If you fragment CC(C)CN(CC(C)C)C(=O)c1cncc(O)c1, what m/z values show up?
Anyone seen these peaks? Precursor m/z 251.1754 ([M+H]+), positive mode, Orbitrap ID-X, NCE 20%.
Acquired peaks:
{124.0388, 69} <C6H6NO2+>;
{128.1429, 91} <C8H18N+>;
{251.1754, 1000} <C14H23N2O2+>
